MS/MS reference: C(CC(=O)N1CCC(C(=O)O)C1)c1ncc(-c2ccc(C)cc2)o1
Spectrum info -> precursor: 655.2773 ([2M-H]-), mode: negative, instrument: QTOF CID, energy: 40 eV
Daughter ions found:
327.135 (999), 283.144 (83), 229.101 (26), 114.057 (130)
CCS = 244.6
